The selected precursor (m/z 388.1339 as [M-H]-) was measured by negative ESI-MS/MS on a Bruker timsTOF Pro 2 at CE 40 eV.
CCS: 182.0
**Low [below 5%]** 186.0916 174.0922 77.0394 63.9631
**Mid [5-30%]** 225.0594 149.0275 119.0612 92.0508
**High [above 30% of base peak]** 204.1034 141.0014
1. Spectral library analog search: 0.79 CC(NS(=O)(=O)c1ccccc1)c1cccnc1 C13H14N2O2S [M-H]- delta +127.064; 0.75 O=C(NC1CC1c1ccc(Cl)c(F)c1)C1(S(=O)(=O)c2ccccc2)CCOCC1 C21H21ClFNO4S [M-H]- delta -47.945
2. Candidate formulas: C19H23N3O4S (+0.6 ppm), C15H33ClNO2PS2 (+8.5 ppm), C14H29ClFN3O2S2 (+9.8 ppm), C18H22F3NO5 (-9.8 ppm); 111 CHNOPSFCl formulas within 10 ppm
3. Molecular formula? C19H23N3O4S
4. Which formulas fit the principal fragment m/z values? 225.0594 C11H13O3S-; 149.0275 C5H9O3S-; 141.0014 C6H5O2S-; 119.0612 C7H7N2-; 92.0508 C6H6N-
5. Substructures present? amide, sulfone, benzene ring, pyrazole
6. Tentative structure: O=C(NC1CCCc2cn[nH]c21)C1(S(=O)(=O)c2ccccc2)CCOCC1
